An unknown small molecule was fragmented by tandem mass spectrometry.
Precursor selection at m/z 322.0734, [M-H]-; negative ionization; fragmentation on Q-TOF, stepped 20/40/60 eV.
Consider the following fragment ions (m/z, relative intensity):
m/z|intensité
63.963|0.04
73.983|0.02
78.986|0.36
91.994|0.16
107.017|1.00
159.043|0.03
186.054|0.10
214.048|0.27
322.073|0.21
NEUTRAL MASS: 323.0803
FORMULA: C13H16F3NO3S
SMILES: FC(F)(F)c1ccc(CNC(=O)C(C)S(C)(=O)=O)c(C)c1
